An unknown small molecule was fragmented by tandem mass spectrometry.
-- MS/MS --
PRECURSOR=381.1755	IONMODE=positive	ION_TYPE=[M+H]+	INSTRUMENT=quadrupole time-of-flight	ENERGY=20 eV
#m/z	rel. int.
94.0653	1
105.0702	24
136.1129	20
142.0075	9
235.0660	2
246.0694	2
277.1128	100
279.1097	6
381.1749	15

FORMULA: C21H24N4OS
SMILES: CC(C)N(C(=O)CSc1nncn1C(C)c1ccccc1)c1ccccc1
NAME: N-phenyl-2-{[4-(1-phenylethyl)-4H-1,2,4-triazol-3-yl]sulfanyl}-N-(propan-2-yl)acetamide
